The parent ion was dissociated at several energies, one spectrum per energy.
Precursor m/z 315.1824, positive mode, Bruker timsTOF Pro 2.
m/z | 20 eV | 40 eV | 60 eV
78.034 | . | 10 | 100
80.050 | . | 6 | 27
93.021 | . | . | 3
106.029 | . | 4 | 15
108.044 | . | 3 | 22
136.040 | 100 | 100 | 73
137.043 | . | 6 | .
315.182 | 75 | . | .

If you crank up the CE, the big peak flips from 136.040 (C7H6NO2+) to 78.034 (C5H4N+).
What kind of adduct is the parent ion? [M+H]+. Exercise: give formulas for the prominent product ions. 136.040 C7H6NO2+, 108.044 C6H6NO+, 106.029 C6H4NO+, 80.050 C5H6N+, 78.034 C5H4N+. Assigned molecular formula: C17H22N4O2. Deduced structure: CCn1cc(C2CCN(C(=O)c3cccnc3OC)CC2)cn1.
